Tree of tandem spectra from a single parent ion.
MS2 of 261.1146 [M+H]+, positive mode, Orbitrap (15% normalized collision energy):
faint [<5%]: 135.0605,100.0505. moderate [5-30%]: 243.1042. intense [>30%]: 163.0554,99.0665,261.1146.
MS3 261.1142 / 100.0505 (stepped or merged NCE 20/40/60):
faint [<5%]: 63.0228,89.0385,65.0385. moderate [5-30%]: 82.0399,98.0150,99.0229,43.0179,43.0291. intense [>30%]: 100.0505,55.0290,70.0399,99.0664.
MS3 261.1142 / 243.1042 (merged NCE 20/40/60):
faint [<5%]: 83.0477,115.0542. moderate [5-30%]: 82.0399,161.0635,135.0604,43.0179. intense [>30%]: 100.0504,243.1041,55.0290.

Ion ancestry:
C13H14FN4O+, minus H2O gives C13H12FN4+
Question: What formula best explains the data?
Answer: C13H13FN4O
Question: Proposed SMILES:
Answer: O=C(NCc1ncn[nH]1)C1CC1c1ccc(F)cc1
Question: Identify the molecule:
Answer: (1R,2R)-2-(4-fluorophenyl)-N-[(4H-1,2,4-triazol-3-yl)methyl]cyclopropane-1-carboxamide
